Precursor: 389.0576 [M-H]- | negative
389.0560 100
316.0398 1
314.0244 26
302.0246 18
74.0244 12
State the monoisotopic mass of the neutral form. 390.0650. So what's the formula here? C18H16Cl2N4O2. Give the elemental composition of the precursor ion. C18H15Cl2N4O2-. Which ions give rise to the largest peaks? 314.0244 C16H10Cl2N3-, 302.0246 C15H10Cl2N3-, 74.0244 C2H4NO2-. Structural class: Indoles. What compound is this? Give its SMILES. OCC(=O)N1CCc2[nH]c3c(Cl)c(Cl)cc(-c4ccc(N)nc4)c3c2C1. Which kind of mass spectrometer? Orbitrap ID-X. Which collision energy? 20% (normalized).
